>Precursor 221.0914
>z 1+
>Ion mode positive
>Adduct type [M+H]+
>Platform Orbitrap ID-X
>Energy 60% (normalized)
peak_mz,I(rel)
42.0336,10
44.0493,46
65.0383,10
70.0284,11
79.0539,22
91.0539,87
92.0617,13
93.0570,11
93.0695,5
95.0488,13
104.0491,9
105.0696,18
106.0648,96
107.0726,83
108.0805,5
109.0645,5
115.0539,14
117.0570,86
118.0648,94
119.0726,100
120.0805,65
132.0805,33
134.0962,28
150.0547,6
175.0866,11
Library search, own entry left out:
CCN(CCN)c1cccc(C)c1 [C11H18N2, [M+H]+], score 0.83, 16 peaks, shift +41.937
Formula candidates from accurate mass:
C6H13ClN6O (+0.8 ppm), C9H14F2N2S (-2.1 ppm), C6H12F4N2O2 (+2.9 ppm), C11H12N2O3 (-3.0 ppm); 5 CHNOPSFCl formulas within 5 ppm
Proposed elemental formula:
C11H12N2O3
MS2 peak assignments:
120.0805 C8H10N+, 119.0726 C8H9N+, 118.0648 C8H8N+, 117.0570 C8H7N+, 107.0726 C7H9N+, 106.0648 C7H8N+, 91.0539 C7H7+, 44.0493 C2H6N+
Inferred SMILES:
N1(c2ccc(C(=O)O)cc2C)CCNC1=O
What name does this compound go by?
3-methyl-4-(2-oxoimidazolidin-1-yl)benzoic acid
